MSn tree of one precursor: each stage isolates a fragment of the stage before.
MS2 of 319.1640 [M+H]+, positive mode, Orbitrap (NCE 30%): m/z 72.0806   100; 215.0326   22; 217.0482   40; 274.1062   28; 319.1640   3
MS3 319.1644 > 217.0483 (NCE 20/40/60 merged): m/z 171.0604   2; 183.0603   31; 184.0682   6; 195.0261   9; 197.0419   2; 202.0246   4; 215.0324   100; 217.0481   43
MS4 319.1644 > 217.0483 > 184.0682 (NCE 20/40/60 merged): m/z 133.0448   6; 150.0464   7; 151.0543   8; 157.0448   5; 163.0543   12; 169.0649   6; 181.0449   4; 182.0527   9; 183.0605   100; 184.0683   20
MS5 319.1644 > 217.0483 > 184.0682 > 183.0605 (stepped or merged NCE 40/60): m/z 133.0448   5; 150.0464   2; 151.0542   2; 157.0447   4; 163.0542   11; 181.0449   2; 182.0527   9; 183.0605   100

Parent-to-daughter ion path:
C18H24FN2S+ -(C5H14N2)-> C13H10FS+ -(HS)-> C13H9F+ -(H)-> C13H8F+
formula	C18H23FN2S
smiles	CN(C)CCN(C)Cc1ccccc1Sc1ccccc1F
